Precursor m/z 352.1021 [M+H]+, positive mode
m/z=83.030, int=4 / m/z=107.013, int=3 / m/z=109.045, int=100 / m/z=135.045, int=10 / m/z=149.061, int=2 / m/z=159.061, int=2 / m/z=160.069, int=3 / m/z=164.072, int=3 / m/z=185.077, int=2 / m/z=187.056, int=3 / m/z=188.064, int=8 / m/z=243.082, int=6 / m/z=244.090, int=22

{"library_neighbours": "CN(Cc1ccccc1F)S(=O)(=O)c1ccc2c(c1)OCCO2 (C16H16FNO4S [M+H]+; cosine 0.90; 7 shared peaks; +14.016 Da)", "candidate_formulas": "C18H14FN5S (-1.6 ppm), C17H18FNO4S (+2.2 ppm), C15H20F3NOS2 (+2.8 ppm); 95 CHNOPSFCl formulas within 10 ppm", "formula": "C17H18FNO4S", "precursor_ion": "C17H19FNO4S+", "fragments": "109.045 C7H6F+", "groups": "sulfonamide; benzene ring; aryl fluoride", "name": "N-ethyl-N-[(3-fluorophenyl)methyl]-2,3-dihydro-1,4-benzodioxine-6-sulfonamide", "smiles": "CCN(Cc1cccc(F)c1)S(=O)(=O)c1ccc2c(c1)OCCO2", "instrument": "Bruker timsTOF Pro 2", "collision_energy": "40 eV", "ccs": "173.8"}
